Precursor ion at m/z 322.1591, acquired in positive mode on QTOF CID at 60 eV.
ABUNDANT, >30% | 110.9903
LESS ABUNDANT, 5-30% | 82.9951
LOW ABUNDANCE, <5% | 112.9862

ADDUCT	[M+H]+
FORMULA	C16H23N3O2S
FRAGMENTS	110.9903 C5H3OS+, 82.9951 C4H3S+
NAME	N-(cyclobutylmethyl)-4-(thiophene-2-carbonyl)-1,4-diazepane-1-carboxamide
SMILES	O=C(NCC1CCC1)N1CCCN(C(=O)c2cccs2)CC1
